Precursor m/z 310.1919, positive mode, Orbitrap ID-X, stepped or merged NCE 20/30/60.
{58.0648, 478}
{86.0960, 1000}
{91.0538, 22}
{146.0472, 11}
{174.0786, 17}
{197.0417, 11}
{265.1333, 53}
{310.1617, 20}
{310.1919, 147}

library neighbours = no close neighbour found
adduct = [M+H]+
formula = C19H23N3O
precursor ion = C19H24N3O+
fragments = 265.1333 C17H17N2O+; 86.0960 C5H12N+; 58.0648 C3H8N+
diagnostic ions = 91.0538 = benzyl/tropylium; 58.0648 = dimethyliminium
class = Benzopyrazoles / Indazoles
smiles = CN(C)CCCOc1nn(Cc2ccccc2)c2ccccc12
name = Benzydamine
